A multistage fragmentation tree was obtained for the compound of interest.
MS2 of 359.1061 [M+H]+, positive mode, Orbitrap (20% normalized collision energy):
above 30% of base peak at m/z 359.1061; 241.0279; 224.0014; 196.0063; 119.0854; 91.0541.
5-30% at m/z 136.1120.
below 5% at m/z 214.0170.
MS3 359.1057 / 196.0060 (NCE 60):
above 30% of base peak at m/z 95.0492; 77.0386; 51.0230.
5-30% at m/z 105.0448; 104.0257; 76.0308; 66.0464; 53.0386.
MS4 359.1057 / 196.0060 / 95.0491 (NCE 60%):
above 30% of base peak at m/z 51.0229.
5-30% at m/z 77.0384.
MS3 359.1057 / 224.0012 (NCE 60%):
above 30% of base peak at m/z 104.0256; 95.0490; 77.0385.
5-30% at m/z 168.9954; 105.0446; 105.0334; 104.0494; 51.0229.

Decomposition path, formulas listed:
C18H19N2O4S+, minus C10H13NO gives C8H6NO3S+
C18H19N2O4S+, minus C9H13N gives C9H6NO4S+
Neutral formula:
C18H18N2O4S
Q: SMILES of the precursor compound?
CC(Cc1ccccc1)NC(=O)CN1C(=O)c2ccccc2S1(=O)=O
Compound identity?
2-(1,1-dioxido-3-oxo-1,2-benzisothiazol-2(3H)-yl)-N-(1-methyl-2-phenylethyl)acetamide
